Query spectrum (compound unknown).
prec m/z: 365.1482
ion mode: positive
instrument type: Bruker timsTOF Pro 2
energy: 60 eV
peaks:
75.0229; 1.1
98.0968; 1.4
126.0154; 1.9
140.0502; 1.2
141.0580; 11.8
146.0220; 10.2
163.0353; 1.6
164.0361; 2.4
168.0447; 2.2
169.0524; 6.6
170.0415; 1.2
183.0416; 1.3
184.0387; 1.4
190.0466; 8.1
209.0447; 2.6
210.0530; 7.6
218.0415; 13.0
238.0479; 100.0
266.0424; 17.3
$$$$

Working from [M+H]+: M = 365.1482 - 1.0073 = 364.1409 Da.
Taking C19H19F3N2O2 from the 95 candidates at 10 ppm (+2.9 ppm error, RDBE 10).
Can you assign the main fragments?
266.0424 C13H7F3NO2+, loss of C6H13N
238.0479 C12H7F3NO+, loss of C7H13NO
218.0415 C12H6F2NO+, loss of C7H14FNO
190.0466 C11H6F2N+, loss of C8H14FNO2
146.0220 C6H3F3N+, loss of C13H17NO2
Cleavage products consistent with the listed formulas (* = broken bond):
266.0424 *C(=O)c1ccc(Oc2ccc(C(F)(F)F)cn2)cc1
238.0479 *c1ccc(Oc2ccc(C(F)(F)F)cn2)cc1
146.0220 *c1ccc(C(F)(F)F)cn1
Result: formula C19H19F3N2O2, SMILES O=C(c1ccc(Oc2ccc(C(F)(F)F)cn2)cc1)N1CCCCCC1
